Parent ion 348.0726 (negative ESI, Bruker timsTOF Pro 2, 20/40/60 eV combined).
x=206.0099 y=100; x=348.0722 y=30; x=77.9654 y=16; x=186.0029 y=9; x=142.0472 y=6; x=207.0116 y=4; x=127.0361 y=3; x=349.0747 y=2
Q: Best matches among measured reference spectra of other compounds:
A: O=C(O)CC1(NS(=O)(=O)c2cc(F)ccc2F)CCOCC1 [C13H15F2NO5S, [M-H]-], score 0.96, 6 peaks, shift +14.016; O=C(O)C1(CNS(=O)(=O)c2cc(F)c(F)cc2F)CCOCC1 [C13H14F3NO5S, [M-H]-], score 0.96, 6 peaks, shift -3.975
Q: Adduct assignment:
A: [M-H]-
Q: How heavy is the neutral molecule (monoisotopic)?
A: 349.0796
Q: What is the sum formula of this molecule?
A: C14H17F2NO5S
Q: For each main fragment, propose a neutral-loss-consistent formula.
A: 186.0029 C7H5FNO2S-; 77.9654 NO2S-
Q: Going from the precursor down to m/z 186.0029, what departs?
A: C7H11FO3
Q: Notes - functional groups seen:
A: carboxylic acid; sulfonamide; benzene ring; aryl fluoride
Q: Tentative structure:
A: Cc1ccc(S(=O)(=O)NCC2(C(=O)O)CCOCC2)c(F)c1F
